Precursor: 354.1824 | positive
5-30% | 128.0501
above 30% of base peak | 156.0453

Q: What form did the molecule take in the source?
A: [M+H]+
Q: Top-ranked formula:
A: C20H23N3O3
Q: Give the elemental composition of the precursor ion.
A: C20H24N3O3+
Q: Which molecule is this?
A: 8-[(2S,4S)-4-methoxy-2-(pyrrolidine-1-carbonyl)pyrrolidine-1-carbonyl]isoquinoline
Q: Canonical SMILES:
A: O(C)C1CC(C(=O)N2CCCC2)N(C(=O)c2cccc3ccncc23)C1
Q: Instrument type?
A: Bruker timsTOF Pro 2
Q: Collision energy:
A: 40 eV
Q: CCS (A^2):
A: 184.8
